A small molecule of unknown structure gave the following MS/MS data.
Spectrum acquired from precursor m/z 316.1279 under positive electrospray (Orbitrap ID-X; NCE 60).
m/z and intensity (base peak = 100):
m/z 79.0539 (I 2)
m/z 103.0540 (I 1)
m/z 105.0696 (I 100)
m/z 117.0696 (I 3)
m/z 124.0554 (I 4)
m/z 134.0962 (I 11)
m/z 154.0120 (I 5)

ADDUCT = [M+H]+
FORMULA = C17H18FN3S
GROUPS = tertiary amine; aniline nitrogen; benzene ring; aryl fluoride
SMILES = Fc1ccc(N2CN(CCc3ccccc3)CNC2=S)cc1
NAME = 1-(4-fluorophenyl)-5-(2-phenylethyl)-1,3,5-triazinane-2-thione
